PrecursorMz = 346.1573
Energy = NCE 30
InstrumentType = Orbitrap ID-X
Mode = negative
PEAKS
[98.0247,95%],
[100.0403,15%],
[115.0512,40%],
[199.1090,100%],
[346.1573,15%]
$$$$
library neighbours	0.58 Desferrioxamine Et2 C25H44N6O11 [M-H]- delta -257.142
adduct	[M-H]-
candidate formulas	C18H22FN3O3 (+0.2 ppm), C14H21N9S (+1.5 ppm), C11H28ClFN5O2P (-2.1 ppm), C12H23FN7O2P (+3.1 ppm), C13H26ClN7S (-3.8 ppm); 24 CHNOPSFCl formulas within 5 ppm
formula	C18H22FN3O3
precursor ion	C18H21FN3O3-
fragments	199.1090 C9H15N2O3-, 115.0512 C4H7N2O2-, 98.0247 C4H4NO2-
smiles	CC(=O)NC(Cc1c[nH]c2cc(F)ccc12)C(=O)N1CCC(CO)C1
